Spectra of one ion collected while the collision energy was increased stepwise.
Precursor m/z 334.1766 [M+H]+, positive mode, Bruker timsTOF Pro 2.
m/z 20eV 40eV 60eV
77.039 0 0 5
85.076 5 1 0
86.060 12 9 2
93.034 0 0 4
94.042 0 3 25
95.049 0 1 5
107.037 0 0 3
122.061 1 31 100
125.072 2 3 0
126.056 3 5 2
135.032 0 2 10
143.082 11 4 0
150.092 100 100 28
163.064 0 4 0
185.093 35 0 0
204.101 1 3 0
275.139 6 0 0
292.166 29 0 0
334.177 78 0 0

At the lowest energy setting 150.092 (C9H12NO+) is the base peak; at the highest, 122.061 (C7H8NO+) is.
Formula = C17H23N3O4
Smiles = CCOc1ccc(N2CC(C(=O)NCCNC(C)=O)CC2=O)cc1
